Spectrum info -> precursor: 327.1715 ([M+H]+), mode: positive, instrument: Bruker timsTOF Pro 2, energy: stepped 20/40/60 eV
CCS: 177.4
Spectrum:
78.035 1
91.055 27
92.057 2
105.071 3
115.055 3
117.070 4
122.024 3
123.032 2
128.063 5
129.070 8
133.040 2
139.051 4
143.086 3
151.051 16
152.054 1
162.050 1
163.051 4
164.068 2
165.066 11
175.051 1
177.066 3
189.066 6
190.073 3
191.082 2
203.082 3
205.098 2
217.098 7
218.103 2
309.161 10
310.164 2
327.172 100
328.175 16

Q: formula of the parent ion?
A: C19H23N2O3+
Q: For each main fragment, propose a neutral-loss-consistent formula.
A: 165.066 C8H9N2O2+; 151.051 C7H7N2O2+; 91.055 C7H7+
Q: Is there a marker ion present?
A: 91.055 = benzyl/tropylium
Q: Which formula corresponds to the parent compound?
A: C19H22N2O3
Q: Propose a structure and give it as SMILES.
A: O=C(O)c1ccc(N2CCCC(CO)(Cc3ccccc3)C2)nc1
